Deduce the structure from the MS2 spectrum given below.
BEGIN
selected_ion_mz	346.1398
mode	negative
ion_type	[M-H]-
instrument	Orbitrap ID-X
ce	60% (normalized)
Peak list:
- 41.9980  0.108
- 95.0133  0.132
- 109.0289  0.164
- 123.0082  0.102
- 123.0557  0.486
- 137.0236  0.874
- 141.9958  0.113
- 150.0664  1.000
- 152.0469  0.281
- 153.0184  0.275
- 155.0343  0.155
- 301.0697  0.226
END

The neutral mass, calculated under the [M-H]- assumption, is 346.1398 + 1.0073 = 347.1471 Da.
Mass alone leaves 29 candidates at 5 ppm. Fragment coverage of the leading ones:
C11H22N7O4P 0.0 ppm, 97%
C12H22ClN7O3 -0.5 ppm, 97%
C10H18FN9O4 +1.4 ppm, 91%
C15H23F2N3O2S -2.4 ppm, 100%
C17H21N3O5 -3.0 ppm, 97%
Fragment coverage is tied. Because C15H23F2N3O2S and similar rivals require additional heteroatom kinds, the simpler C17H21N3O5 is chosen (-3.0 ppm; RDBE 9).
Fragments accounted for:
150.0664 C7H8N3O-, loss of C10H12O4
123.0557 C6H7N2O-, loss of C11H13NO4
41.9980 CNO-, loss of C16H20N2O4; cyanate
Rough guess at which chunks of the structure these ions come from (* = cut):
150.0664 *NCc1nc(=O)c(C)c(C)[nH]1
123.0557 *c1nc(=O)c(C)c(C)[nH]1
Result: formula C17H21N3O5, SMILES O(C)c1c(OC)cc(C(=O)NCc2nc(=O)c(C)c(C)[nH]2)cc1OC
